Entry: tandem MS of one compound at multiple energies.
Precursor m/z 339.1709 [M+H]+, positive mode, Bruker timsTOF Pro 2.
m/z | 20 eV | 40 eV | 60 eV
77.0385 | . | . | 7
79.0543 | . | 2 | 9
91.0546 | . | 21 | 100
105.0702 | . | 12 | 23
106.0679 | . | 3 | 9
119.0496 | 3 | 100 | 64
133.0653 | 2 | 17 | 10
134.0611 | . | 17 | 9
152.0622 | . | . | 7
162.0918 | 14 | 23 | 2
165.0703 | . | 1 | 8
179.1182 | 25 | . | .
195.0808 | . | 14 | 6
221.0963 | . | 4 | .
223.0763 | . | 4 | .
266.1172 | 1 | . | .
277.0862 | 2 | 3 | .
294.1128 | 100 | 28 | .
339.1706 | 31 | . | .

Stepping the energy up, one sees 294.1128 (C18H16NO3+) lose its lead to 91.0546 (C7H7+).
1. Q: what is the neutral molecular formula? C20H22N2O3
2. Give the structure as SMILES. c1cccc2c1CC(C(=O)NCc1cccc(C(=O)NCC)c1)CO2
